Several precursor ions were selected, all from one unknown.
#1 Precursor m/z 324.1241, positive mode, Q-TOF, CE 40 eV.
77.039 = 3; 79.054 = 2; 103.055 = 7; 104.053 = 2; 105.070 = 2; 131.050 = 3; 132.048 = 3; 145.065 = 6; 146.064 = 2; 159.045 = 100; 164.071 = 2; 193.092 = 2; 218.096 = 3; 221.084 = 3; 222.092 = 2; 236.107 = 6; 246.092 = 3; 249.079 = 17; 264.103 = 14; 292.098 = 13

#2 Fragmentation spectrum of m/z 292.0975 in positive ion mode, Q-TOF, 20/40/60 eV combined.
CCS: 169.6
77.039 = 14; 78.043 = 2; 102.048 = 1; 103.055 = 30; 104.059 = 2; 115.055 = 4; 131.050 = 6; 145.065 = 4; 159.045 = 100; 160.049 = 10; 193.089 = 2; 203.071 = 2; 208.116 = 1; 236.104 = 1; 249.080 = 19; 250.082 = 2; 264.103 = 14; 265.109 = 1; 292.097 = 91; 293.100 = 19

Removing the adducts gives 323.1168 from 324.1241 as [M+H]+, 323.1164 from 292.0975 as [M+H-CH3OH]+.
What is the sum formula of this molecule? C19H17NO4
Fragment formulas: from the [M+H-CH3OH]+ precursor, 264.103 C17H14NO2+; 249.080 C16H11NO2+; 159.045 C10H7O2+; 103.055 C8H7+; 77.039 C6H5+
Proposed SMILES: COC(=O)c1ccc(C)c(NC(=O)c2oc3ccccc3c2C)c1
